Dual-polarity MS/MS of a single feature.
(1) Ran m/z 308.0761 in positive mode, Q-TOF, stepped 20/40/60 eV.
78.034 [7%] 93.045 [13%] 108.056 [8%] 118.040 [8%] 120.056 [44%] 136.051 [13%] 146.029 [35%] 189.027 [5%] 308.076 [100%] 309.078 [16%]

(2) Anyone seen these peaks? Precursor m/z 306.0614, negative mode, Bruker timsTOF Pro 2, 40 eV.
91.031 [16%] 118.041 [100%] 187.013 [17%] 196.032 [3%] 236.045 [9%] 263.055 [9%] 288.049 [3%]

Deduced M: 307.0688 from 308.0761 as [M+H]+, 307.0687 from 306.0614 as [M-H]-.
Formula	C13H8F3N5O
Fragments	from the [M+H]+ precursor, 189.027 C7H4F3N2O+, 120.056 C6H6N3+, 118.040 C6H4N3+, 93.045 C5H5N2+, 78.034 C5H4N+
Smiles	O=C(Nc1cc(C(F)(F)F)ccn1)c1ccc2nncn2c1
